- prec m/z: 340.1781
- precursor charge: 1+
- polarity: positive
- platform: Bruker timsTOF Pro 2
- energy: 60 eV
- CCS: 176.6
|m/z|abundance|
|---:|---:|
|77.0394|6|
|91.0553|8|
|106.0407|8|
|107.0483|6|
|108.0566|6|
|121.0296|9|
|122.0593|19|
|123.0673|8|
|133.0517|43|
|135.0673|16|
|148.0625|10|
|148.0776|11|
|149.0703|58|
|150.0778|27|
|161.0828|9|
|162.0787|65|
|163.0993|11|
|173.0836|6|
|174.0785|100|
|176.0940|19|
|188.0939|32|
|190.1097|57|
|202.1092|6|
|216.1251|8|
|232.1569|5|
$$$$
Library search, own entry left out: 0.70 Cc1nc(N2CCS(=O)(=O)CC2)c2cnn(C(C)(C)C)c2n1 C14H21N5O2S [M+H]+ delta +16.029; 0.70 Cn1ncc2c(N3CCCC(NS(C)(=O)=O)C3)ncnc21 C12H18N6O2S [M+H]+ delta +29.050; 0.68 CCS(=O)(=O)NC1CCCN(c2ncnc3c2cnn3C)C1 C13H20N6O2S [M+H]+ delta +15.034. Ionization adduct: [M+H]+. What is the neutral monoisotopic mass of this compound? 339.1695. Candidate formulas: C18H21N5O2 (+3.8 ppm), C14H26FNO7 (+4.4 ppm), C11H26FN7S2 (+9.8 ppm); 31 CHNOPSFCl formulas within 10 ppm. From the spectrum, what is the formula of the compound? C18H21N5O2. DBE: 11. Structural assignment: O1c2ccccc2OCC1CN(CCC)c1ncnc2c1ncn2C.
